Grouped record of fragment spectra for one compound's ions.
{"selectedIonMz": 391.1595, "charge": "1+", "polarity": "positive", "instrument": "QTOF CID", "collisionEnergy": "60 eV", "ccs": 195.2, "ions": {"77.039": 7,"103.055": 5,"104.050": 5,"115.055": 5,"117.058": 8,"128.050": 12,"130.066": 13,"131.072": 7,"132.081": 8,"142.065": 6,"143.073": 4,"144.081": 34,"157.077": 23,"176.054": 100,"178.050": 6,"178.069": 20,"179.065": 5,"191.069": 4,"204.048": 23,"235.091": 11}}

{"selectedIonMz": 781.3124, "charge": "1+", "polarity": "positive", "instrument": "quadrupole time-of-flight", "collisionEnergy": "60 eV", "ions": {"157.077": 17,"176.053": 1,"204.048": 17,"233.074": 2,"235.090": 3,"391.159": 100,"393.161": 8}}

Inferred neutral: 390.1522 from 391.1595 as [M+H]+, 390.1526 from 781.3124 as [2M+H]+
formula	C22H22N4OS
fragments	from the [2M+H]+ precursor, 391.159 C22H23N4OS+; 235.090 C12H15N2OS+; 204.048 C11H10NOS+; 157.077 C10H9N2+
smiles	N(C)(Cc1cnn(-c2ccccc2)c1)C(=O)c1sc2nc(C)cc(C)c2c1C
